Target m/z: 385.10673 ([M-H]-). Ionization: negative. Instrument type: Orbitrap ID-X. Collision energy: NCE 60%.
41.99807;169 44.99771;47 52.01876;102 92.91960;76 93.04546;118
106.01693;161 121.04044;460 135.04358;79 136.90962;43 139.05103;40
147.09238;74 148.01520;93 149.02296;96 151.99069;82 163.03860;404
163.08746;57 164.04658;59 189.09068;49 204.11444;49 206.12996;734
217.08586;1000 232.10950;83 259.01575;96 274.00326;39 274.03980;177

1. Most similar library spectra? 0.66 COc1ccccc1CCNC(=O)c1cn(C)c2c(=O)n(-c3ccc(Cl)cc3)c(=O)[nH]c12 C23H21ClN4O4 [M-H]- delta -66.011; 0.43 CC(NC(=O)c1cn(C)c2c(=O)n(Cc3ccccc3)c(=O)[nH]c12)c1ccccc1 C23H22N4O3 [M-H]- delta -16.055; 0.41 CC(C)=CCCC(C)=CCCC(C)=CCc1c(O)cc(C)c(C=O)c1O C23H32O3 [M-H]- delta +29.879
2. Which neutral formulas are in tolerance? C19H19ClN4O3 (-1.5 ppm), C14H21F3N2O5S (+4.3 ppm), C12H18N8O5S (+5.0 ppm); 77 CHNOPSFCl formulas within 5 ppm
3. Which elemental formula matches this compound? C19H19ClN4O3
4. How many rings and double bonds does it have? 12
5. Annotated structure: Cn1cc(C(=O)NC2CCCC2)c2[nH]c(=O)n(-c3ccc(Cl)cc3)c(=O)c21
